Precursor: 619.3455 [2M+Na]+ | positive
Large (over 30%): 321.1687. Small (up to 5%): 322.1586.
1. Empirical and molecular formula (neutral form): C17H22N4O
2. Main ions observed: 321.1687 C17H22N4NaO+
3. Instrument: Bruker timsTOF Pro 2
4. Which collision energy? 20 eV
5. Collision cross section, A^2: 250.5
